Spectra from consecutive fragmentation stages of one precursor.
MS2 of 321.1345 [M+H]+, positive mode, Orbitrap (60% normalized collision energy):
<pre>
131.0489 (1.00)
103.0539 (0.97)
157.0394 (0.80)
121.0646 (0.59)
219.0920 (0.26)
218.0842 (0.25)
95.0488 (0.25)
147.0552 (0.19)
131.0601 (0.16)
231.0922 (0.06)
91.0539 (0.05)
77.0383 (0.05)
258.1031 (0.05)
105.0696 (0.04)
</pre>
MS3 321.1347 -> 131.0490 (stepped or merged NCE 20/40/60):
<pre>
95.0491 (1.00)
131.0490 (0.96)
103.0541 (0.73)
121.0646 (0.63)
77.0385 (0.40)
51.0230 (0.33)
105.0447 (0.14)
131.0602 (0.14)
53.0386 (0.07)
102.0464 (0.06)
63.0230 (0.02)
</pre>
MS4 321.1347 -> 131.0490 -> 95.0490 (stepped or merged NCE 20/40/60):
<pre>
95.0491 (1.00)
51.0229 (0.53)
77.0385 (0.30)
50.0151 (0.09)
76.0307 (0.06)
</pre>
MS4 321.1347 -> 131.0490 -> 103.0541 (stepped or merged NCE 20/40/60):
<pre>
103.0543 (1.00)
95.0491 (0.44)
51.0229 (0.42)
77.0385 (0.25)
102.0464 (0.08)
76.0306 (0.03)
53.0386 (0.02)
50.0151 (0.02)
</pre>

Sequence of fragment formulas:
C18H17N4O2+ -(C9H10N4O)-> C9H7O+ -(C3)-> C6H7O+
C18H17N4O2+ -(C9H10N4O)-> C9H7O+ -(CO)-> C8H7+
Which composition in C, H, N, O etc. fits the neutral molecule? C18H16N4O2
Q: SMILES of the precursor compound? c1cnc2ccc(C(=O)NCCc3cccc(C(N)=O)c3)cc2n1
